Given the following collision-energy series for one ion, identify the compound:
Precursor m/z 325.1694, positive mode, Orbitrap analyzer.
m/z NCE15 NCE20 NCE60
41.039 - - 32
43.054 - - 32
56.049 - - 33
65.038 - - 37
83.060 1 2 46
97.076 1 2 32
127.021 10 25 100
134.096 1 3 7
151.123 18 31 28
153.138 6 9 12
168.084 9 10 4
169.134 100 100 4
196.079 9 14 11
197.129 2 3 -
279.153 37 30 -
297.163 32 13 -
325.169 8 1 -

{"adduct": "[M+H]+", "fragments": "169.134 C9H17N2O+; 153.138 C9H17N2+; 151.123 C9H15N2+; 97.076 C5H9N2+; 83.060 C4H7N2+; 65.038 C5H5+; 56.049 C3H6N+; 43.054 C3H7+", "formula": "C15H24N4O2S", "smiles": "CCCc1nnsc1C(=O)N1CCN(CC(O)C2CC2)CC1"}
